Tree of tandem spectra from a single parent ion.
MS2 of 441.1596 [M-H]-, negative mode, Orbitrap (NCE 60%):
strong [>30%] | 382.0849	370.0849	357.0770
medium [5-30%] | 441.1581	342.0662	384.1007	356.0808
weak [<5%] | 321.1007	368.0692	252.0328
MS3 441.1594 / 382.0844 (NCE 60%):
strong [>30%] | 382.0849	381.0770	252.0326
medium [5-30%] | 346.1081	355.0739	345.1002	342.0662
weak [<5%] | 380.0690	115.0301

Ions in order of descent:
C25H22ClN6-, minus C3H9N gives C22H13ClN5-
1. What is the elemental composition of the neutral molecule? C25H23ClN6
2. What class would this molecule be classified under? Organoheterocyclic compounds > Benzimidazoles > Phenylbenzimidazoles
3. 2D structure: CN1CCN(c2ccc3nc(-c4ccc5nc(-c6ccc(Cl)cc6)[nH]c5c4)[nH]c3c2)CC1
4. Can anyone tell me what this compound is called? 2'-(4-Chlorophenyl)-6-(4-methylpiperazin-1-yl)-1H,3'H-2,5'-bibenzimidazole
